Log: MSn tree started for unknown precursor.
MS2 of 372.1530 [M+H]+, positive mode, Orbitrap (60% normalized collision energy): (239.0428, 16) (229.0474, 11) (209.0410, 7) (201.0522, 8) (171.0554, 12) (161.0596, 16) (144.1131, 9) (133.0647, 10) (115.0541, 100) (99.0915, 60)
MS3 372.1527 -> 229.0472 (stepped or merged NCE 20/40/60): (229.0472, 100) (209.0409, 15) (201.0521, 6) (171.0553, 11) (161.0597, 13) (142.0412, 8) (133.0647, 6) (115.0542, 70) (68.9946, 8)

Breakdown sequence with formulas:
C17H21F3N3O3+ -(C6H13N3O)-> C11H8F3O2+
Elemental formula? C17H20F3N3O3
Structure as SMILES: C(N)(=O)CN1CCN(C(=O)C2CC2c2ccc(OC(F)(F)F)cc2)CC1
